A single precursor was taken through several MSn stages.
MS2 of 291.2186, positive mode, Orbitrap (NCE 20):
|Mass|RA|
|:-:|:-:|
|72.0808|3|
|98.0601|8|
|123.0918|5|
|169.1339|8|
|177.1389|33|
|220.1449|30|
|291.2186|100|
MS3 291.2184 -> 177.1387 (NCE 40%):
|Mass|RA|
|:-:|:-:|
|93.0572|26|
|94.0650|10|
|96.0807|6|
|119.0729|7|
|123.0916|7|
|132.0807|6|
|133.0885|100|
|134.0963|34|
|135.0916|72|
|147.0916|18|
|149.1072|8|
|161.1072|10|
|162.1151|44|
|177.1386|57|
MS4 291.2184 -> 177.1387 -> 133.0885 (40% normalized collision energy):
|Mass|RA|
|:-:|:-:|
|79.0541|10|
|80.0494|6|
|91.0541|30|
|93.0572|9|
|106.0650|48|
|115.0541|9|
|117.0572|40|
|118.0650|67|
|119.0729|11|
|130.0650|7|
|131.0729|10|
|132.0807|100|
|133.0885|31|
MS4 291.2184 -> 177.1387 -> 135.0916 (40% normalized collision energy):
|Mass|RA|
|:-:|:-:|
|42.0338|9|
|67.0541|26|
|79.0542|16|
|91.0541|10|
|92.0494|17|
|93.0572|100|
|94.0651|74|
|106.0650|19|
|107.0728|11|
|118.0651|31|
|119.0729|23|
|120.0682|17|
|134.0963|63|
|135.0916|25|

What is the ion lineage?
C16H27N4O+ -(C5H10N2O)-> C11H17N2+ -(C2H6N)-> C9H11N+
C16H27N4O+ -(C5H10N2O)-> C11H17N2+ -(C3H6)-> C8H11N2+
How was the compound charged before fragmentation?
[M+H]+
What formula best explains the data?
C16H26N4O
Q: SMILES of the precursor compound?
CN(C)c1ccc(C(C)(C)CNC(=O)N2CCCC2)cn1
